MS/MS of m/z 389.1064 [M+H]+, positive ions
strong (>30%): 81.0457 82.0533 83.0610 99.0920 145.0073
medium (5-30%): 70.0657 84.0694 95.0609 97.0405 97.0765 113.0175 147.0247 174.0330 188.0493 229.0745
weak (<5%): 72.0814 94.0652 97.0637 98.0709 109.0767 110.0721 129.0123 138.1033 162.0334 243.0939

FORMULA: C13H20N6O4S2
FRAGMENTS: 145.0073 C4H5N2O2S+, 82.0533 C4H6N2+, 81.0457 C4H5N2+
SMILES: CC1CN(S(=O)(=O)c2cn(C)cn2)CCN1S(=O)(=O)c1cn(C)cn1
NAME: 2-methyl-1,4-bis[(1-methyl-1H-imidazol-4-yl)sulfonyl]piperazine
INSTRUMENT: Bruker timsTOF Pro 2
COLLISION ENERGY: 60 eV
CCS: 180.1
